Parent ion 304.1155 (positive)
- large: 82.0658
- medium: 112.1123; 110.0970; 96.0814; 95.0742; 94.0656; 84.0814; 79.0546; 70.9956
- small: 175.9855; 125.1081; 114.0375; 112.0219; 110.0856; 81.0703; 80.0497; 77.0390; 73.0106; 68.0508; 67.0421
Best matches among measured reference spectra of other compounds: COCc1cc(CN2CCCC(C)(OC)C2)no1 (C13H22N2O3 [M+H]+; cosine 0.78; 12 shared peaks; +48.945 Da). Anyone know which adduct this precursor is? [M+H]+. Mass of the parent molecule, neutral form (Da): 303.1075. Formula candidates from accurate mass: C12H21N3O2S2 (+2.3 ppm), C11H23ClFNO3S (+3.6 ppm), C11H17F4NO4 (-3.8 ppm), C11H17N3O7 (+5.2 ppm), C12H16ClF2N5 (+6.6 ppm); 40 CHNOPSFCl formulas within 10 ppm. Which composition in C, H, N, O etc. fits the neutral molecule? C12H21N3O2S2. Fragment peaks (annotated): 112.1123 C7H14N+; 96.0814 C6H10N+; 94.0656 C6H8N+; 82.0658 C5H8N+; 79.0546 C6H7+. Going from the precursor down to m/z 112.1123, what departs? C5H8N2O2S2. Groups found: tertiary amine; sulfonamide; pyrrolidine; thiazole. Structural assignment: Cc1nc(C)c(S(=O)(=O)NC2CN(C)CC2(C)C)s1. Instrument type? Bruker timsTOF Pro 2. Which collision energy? 60 eV. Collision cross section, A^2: 167.9.
